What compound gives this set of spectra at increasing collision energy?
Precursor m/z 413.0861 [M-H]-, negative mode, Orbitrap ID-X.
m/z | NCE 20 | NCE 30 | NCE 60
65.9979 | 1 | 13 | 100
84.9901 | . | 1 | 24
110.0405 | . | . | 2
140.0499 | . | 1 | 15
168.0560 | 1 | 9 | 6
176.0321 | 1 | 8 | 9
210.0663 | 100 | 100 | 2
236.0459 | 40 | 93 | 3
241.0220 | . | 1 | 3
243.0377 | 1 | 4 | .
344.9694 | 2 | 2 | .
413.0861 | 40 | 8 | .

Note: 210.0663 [C12H8N3O-] is the top peak at low CE, replaced by 65.9979 [C3NO-] once the energy is high.
Q: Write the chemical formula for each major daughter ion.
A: 236.0459 C13H6N3O2-; 210.0663 C12H8N3O-; 84.9901 CF3O-; 65.9979 C3NO-
Q: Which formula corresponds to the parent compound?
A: C20H13F3N4O3
Q: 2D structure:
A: O=C(Cc1nnc(-c2ccc3ncccc3c2)o1)Nc1ccc(OC(F)(F)F)cc1
